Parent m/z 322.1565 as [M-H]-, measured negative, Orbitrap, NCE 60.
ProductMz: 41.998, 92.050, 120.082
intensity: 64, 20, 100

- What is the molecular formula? C19H21N3O2
- Assign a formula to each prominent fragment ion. 120.082 C8H10N-, 92.050 C6H6N-, 41.998 CNO-
- Molecule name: 1-(3,5-DIMETHYLPHENYL)-3-(2-OXO-1-PHENYLPYRROLIDIN-3-YL)UREA
- Give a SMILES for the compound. Cc1cc(C)cc(NC(=O)NC2CCN(c3ccccc3)C2=O)c1
